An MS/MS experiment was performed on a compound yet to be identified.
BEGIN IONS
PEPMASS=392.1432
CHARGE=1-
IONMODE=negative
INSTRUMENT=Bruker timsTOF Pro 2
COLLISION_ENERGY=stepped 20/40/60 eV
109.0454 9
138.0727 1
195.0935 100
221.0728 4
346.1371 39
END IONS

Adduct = [M+HCOO]-
Neutral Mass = 347.1445
Formula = C18H19F2N3O2
Groups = amide; urea; benzene ring; aryl fluoride
Smiles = Cc1cc(CNC(=O)CNC(=O)NCc2ccc(F)cc2)ccc1F
